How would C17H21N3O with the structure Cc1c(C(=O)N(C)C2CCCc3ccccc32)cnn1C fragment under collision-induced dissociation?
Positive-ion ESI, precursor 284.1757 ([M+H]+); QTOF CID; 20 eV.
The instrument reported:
abundant: [131.0865, 154.0982, 284.1761]
less abundant: [97.0767, 123.0561]
Collision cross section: 168.0
